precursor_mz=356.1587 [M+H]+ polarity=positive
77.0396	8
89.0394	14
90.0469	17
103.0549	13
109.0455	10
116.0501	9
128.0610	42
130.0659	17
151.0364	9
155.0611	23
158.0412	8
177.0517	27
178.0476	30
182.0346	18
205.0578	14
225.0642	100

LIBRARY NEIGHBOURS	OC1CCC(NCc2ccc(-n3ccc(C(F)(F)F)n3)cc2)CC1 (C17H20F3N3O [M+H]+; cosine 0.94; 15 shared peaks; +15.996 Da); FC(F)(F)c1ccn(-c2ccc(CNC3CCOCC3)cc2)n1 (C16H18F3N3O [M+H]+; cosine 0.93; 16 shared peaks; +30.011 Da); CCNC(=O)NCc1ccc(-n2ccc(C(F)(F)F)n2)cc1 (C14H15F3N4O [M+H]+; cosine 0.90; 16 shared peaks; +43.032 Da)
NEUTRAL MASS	355.1508
FORMULA	C17H20F3N3O2
SMILES	OC1(CNCc2ccc(-n3ccc(C(F)(F)F)n3)cc2)CCOCC1
INSTRUMENT	Bruker timsTOF Pro 2
COLLISION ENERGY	60 eV
CCS	192.4
